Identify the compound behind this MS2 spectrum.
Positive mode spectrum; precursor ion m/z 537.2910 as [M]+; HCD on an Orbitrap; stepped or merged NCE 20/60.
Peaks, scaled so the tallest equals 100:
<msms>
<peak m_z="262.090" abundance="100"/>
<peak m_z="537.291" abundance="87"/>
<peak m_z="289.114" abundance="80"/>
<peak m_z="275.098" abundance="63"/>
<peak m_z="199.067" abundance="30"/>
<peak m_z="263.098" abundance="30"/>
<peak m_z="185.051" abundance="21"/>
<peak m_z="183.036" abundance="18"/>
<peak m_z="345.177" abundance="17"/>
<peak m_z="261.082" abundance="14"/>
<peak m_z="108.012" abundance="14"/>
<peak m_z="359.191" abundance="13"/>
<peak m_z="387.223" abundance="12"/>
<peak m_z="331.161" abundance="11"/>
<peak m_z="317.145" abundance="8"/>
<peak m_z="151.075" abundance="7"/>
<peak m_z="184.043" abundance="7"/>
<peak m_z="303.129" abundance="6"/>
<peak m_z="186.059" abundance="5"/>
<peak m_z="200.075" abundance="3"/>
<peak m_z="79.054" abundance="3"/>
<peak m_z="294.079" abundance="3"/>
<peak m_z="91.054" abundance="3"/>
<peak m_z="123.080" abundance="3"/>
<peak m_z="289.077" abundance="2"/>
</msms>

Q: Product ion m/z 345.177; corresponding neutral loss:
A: C12H16O2
Q: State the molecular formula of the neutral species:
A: C36H42O2P+
Q: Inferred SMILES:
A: CC1=C(C)C(=O)C(CCCCCCCCCC[P+](c2ccccc2)(c2ccccc2)c2ccccc2)=CC1=O
Q: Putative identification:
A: SKQ-1 ion
